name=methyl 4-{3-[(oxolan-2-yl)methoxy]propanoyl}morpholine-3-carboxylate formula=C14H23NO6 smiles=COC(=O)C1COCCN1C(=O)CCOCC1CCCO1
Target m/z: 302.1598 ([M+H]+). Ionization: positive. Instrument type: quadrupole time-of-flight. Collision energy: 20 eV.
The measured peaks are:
<MZ>146.0816 302.1606 200.0926 242.1392 270.1343 85.0651 218.1029 157.0865 86.0603 168.0661 158.0829 186.0765</MZ>
<I>999 486 438 359 313 299 115 93 79 71 49 42</I>
